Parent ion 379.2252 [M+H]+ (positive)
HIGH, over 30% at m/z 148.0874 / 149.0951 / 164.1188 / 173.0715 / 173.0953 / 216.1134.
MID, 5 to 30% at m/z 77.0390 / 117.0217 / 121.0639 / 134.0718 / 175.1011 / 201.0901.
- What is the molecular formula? C21H26N6O
- Which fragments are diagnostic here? 77.0390 = phenyl
- Note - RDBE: 12
- Functional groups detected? methoxy, benzene ring, piperazine, pyrimidine
- Top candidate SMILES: COc1ccc2nc(N3CCN(c4nccc(C(C)C)n4)CC3)c(C)nc2c1
- Instrument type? Bruker timsTOF Pro 2
- Collision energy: 60 eV
- CCS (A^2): 192.2
